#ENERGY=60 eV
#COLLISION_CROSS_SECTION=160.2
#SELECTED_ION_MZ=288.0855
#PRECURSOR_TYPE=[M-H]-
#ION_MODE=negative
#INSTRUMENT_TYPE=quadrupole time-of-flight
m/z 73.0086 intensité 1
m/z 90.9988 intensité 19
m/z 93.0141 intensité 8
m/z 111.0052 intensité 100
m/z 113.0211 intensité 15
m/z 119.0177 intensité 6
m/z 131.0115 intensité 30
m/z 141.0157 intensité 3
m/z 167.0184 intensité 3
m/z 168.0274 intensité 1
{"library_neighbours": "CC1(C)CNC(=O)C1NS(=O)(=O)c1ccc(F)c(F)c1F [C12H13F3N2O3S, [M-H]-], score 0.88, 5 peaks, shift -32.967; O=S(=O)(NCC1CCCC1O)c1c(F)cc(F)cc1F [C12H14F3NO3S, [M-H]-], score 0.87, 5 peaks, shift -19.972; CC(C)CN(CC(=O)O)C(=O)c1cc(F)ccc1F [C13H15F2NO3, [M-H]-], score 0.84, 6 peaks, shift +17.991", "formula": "C13H14F3NO3", "fragments": "167.0184 C8H3F2NO-; 141.0157 C7H3F2O-; 131.0115 C6H2F3-; 113.0211 C6H3F2-; 111.0052 C6HF2-; 93.0141 C6H2F-; 90.9988 C6F-", "smiles": "CCC(C)N(CC(=O)O)C(=O)c1ccc(F)c(F)c1F"}
